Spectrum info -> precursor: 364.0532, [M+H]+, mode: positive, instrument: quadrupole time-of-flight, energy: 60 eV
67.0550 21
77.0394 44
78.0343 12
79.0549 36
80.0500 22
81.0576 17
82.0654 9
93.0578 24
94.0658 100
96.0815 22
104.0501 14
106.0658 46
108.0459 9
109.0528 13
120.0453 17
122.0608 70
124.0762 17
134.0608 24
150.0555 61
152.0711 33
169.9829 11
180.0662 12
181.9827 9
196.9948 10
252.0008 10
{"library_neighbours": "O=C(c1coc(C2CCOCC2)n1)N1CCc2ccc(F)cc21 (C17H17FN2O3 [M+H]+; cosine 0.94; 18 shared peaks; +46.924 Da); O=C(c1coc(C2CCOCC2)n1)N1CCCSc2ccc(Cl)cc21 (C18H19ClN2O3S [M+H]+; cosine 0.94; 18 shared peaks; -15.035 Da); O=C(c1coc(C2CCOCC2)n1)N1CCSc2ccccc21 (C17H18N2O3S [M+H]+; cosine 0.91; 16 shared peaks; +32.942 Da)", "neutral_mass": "363.0444", "formula": "C16H14ClN3O3S", "precursor_ion": "C16H15ClN3O3S+", "diagnostic_ions": "77.0394 = phenyl", "groups": "amide, benzene ring, thiazole, aryl chloride", "smiles": "O=C(Nc1nc2ccc(Cl)cc2s1)c1coc(C2CCOCC2)n1", "name": "N-(6-chloro-1,3-benzothiazol-2-yl)-2-(oxan-4-yl)-1,3-oxazole-4-carboxamide"}
